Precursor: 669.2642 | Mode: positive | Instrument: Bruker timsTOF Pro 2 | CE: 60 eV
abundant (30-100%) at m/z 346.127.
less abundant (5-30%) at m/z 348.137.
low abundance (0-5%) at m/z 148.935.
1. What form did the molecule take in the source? [2M+Na]+
2. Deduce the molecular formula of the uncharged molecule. C17H17N5O2
